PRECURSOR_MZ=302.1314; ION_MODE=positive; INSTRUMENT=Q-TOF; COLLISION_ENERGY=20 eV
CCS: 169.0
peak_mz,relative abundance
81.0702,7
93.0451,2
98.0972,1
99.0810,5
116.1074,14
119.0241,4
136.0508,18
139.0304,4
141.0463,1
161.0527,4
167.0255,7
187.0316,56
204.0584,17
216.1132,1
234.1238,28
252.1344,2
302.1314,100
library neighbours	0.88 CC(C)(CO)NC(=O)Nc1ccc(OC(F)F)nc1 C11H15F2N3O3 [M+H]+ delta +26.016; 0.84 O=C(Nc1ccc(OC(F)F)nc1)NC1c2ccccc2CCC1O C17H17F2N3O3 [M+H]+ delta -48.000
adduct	[M+H]+
formula	C13H17F2N3O3
fragments	234.1238 C12H16N3O2+; 187.0316 C7H5F2N2O2+; 136.0508 C6H6N3O+
smiles	CCC1OCCC1NC(=O)Nc1ccc(OC(F)F)nc1
